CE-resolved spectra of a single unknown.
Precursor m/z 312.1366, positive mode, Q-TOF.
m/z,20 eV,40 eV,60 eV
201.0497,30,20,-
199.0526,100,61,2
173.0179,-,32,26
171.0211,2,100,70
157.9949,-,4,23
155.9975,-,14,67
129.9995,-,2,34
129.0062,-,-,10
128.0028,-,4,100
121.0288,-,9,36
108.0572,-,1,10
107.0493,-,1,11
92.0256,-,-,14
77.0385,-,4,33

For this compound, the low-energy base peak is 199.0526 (C10H12ClO2+) and the high-energy base peak is 128.0028 (C6H5ClO+).
Adduct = [M+H]+
Fragments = 199.0526 C10H12ClO2+; 171.0211 C8H8ClO2+; 155.9975 C7H5ClO2+; 128.0028 C6H5ClO+; 121.0288 C7H5O2+; 107.0493 C7H7O+; 77.0385 C6H5+
Formula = C16H22ClNO3
Smiles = Clc1cc(CN2CC3C(CO)C3C2)cc(OCC)c1OC
